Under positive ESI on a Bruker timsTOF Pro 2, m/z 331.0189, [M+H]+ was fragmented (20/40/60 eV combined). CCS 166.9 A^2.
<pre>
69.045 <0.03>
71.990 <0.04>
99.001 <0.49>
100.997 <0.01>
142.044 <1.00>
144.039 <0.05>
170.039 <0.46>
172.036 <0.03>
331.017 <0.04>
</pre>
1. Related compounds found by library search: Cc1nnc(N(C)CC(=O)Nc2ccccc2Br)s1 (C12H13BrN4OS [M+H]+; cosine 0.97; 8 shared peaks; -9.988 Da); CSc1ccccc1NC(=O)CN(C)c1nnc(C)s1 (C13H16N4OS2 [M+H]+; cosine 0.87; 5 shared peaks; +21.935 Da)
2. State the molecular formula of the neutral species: C12H12Cl2N4OS
3. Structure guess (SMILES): O=C(CN(C)c1nnc(C)s1)Nc1c(Cl)cccc1Cl
